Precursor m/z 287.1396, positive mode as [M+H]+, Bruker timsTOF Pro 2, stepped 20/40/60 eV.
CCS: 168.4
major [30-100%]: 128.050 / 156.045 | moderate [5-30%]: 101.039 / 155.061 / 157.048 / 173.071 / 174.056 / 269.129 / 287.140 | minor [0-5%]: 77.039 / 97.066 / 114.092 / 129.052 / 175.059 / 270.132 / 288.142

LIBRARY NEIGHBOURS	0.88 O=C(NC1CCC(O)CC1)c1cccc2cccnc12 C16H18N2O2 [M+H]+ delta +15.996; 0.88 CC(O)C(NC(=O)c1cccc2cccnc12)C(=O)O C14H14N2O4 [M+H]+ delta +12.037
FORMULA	C16H18N2O3
FRAGMENTS	156.045 C10H6NO+, 155.061 C10H7N2+, 128.050 C9H6N+
DIAGNOSTIC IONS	77.039 = phenyl
GROUPS	amide; alcohol; benzene ring; pyridine
SMILES	O=C(NC1(CO)CCOCC1)c1cccc2cccnc12
